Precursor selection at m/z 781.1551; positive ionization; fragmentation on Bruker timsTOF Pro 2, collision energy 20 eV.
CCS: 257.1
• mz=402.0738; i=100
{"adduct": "[2M+Na]+", "neutral_mass": "379.0838", "formula": "C16H17N3O6S", "rdbe": "10"}
